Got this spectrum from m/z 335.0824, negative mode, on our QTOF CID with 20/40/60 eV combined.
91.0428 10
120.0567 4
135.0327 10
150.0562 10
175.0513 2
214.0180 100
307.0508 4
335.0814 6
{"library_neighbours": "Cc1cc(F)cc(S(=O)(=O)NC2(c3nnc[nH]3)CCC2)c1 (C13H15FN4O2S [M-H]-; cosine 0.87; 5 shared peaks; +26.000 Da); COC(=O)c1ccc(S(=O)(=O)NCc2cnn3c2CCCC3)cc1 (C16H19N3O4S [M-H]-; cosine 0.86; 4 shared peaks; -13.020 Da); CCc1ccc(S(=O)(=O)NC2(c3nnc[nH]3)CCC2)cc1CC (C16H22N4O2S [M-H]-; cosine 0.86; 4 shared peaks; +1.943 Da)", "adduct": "[M-H]-", "candidate_formulas": "C14H22ClFN2S2 (-0.1 ppm), C14H16N4O4S (+1.3 ppm), C12H18F2N4OS2 (+2.0 ppm), C16H17ClN2O4 (+5.9 ppm), C12H15F3N4O2S (+8.6 ppm); 94 CHNOPSFCl formulas within 10 ppm", "formula": "C14H16N4O4S", "fragments": "307.0508 C12H11N4O4S-; 214.0180 C8H8NO4S-; 120.0567 C6H6N3-", "smiles": "COC(=O)c1cccc(S(=O)(=O)NC2(c3nnc[nH]3)CCC2)c1", "name": "methyl 3-{[1-(4H-1,2,4-triazol-3-yl)cyclobutyl]sulfamoyl}benzoate"}
